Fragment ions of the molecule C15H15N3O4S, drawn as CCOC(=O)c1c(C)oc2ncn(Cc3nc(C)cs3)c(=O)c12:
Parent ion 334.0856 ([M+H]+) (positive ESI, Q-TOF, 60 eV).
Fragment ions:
>30%: m/z 72.0032; 112.0224
5-30%: m/z 68.0499; 70.9955; 85.0110; 114.0180; 138.0257
<5%: m/z 73.9990
